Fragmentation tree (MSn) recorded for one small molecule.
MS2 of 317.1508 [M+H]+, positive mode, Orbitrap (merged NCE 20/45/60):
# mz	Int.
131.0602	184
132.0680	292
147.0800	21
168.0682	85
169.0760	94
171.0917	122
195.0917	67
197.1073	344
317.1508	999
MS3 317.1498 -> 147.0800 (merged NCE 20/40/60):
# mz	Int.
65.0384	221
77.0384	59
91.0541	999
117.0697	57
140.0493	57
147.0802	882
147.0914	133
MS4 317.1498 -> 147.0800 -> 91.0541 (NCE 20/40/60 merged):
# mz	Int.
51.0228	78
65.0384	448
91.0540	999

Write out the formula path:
C18H17N6+ -(C10H8N3)-> C8H9N3+
Predicted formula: C18H16N6. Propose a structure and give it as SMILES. N#Cc1ccnc(N2CCC(c3ccc4cccnc4n3)CC2)n1.
